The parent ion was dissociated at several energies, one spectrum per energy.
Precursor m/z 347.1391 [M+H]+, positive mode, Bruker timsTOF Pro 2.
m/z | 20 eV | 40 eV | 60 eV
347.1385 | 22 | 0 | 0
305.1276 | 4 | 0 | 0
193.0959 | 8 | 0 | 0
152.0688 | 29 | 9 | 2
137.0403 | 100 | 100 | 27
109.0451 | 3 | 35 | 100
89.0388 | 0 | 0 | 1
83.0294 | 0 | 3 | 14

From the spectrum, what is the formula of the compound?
C16H18F4N2O2
Common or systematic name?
N-[1-(3-fluoro-5-methylbenzoyl)-6-(trifluoromethyl)piperidin-3-yl]acetamide
Proposed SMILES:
CC(=O)NC1CCC(C(F)(F)F)N(C(=O)c2cc(C)cc(F)c2)C1
